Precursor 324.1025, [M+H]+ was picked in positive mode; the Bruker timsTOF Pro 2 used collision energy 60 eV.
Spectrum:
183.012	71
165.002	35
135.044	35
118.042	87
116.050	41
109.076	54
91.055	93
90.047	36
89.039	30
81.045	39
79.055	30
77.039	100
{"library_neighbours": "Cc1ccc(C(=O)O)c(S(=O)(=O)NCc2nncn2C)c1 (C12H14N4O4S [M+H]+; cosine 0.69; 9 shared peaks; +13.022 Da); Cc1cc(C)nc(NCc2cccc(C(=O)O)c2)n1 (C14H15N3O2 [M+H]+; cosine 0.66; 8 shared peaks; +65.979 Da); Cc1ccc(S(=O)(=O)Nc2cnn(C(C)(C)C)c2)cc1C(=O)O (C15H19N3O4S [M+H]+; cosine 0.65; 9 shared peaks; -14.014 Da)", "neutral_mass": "323.0940", "formula": "C14H17N3O4S", "name": "2-methyl-6-{[3-(1H-pyrazol-1-yl)propyl]sulfamoyl}benzoic acid", "smiles": "Cc1cccc(S(=O)(=O)NCCCn2cccn2)c1C(=O)O"}
